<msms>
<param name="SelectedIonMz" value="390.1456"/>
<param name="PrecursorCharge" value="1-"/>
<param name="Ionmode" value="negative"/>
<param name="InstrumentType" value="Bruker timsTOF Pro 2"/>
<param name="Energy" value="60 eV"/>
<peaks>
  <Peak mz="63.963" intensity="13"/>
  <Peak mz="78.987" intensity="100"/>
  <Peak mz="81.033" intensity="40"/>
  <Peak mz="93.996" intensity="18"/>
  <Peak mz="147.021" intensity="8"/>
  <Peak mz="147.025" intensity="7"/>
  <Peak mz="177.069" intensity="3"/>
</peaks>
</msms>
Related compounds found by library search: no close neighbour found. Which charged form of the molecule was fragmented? [M+HCOO]-. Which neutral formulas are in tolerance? C13H20F5N3O2 (-0.5 ppm), C13H23N5O4S (+0.9 ppm), C11H28N3O5PS (-3.9 ppm), C18H20FN3O3 (-4.3 ppm); 56 CHNOPSFCl formulas within 10 ppm. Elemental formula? C13H23N5O4S. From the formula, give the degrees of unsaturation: 5. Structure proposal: COCCn1cc(NC(=O)NC2CCN(S(C)(=O)=O)CC2)cn1. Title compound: 1-(1-methanesulfonylpiperidin-4-yl)-3-[1-(2-methoxyethyl)-1H-pyrazol-4-yl]urea.
